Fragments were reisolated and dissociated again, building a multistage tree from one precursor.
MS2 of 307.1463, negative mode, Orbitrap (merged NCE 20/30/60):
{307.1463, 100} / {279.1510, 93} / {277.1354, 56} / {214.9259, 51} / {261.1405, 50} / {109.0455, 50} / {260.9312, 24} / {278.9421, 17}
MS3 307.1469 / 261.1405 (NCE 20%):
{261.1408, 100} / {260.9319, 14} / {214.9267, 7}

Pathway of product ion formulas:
C16H20FN2O3-, minus CH2O2 gives C15H18FN2O-
Adduct: [M-H]-
Formula: C16H21FN2O3
Smiles: Cc1ccc(CNC(=O)CN2CCCCC(O)C2=O)cc1F
